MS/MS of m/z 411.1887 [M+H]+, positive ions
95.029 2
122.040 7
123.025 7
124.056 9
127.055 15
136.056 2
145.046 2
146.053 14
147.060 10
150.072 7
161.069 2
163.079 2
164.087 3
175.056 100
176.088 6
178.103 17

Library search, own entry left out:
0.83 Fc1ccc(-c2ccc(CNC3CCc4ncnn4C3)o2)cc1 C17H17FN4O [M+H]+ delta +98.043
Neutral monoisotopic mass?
410.1806
Which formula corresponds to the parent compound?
C24H24F2N2O2
Key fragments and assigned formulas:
147.060 C10H8F+, 146.053 C10H7F+, 127.055 C10H7+, 124.056 C7H7FN+, 122.040 C7H5FN+
Report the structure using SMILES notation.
c1cc(N2CCC(CNC(=O)CCc3ccc(-c4ccccc4F)o3)C2)ccc1F
MS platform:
Bruker timsTOF Pro 2
Energy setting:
60 eV
CCS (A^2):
188.3
